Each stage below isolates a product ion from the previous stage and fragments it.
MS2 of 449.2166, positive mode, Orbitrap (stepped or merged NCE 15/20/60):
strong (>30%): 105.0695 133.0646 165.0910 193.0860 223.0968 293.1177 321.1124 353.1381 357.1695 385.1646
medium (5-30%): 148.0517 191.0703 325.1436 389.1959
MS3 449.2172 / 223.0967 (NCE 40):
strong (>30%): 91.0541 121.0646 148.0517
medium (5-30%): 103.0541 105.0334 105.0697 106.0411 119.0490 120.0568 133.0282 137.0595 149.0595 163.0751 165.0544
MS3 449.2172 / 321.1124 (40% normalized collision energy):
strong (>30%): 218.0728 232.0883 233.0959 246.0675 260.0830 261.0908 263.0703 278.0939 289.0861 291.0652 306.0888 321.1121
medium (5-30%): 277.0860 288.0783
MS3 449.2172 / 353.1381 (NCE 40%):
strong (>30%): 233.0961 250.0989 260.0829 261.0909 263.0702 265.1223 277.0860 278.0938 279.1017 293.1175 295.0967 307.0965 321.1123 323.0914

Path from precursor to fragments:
C24H33O8+, minus C12H18O4 gives C12H15O4+
C24H33O8+, minus C4H16O4 gives C20H17O4+
C24H33O8+, minus C3H12O3 gives C21H21O5+
{"adduct": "[M+H]+", "formula": "C24H32O8", "np_class": "Shikimates and Phenylpropanoids; Lignans", "smiles": "C=CCC12C=C(OC)C(=O)C(OC)(OC)C1C1C(C=CC)=CC2(OC)C(=O)C1(OC)OC", "name": "Isoasatone A"}
